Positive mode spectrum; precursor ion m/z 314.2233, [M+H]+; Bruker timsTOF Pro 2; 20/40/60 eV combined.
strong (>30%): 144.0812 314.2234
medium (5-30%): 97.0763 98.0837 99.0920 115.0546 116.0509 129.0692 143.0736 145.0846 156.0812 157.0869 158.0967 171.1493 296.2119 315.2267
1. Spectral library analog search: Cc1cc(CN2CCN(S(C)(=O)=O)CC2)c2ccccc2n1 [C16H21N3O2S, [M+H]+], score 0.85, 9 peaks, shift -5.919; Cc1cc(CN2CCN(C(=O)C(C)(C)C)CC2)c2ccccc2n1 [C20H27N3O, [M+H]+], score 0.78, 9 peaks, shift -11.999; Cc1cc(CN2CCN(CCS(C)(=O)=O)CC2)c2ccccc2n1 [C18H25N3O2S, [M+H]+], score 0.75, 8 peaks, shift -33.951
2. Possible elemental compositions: C19H27N3O (+2.0 ppm), C17H32NO2P (-3.3 ppm), C9H28FN9S (-3.9 ppm), C16H31N3OS (-8.8 ppm); 11 CHNOPSFCl formulas within 10 ppm
3. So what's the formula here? C19H27N3O
4. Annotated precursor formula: C19H28N3O+
5. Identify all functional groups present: alcohol; tertiary amine; benzene ring; pyridine; piperazine
6. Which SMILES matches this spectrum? Cc1cc(CN2CCN(CC(C)(C)O)CC2)c2ccccc2n1
